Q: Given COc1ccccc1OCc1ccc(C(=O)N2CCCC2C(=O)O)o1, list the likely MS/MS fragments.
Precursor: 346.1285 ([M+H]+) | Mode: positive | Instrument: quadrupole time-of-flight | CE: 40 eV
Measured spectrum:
MINOR (<5%): 126.0915 131.0519 147.0785 232.0564. INTERMEDIATE (5-30%): 115.0559 160.0493 175.0752 188.0473. DOMINANT (>30%): 203.0704 231.0654.
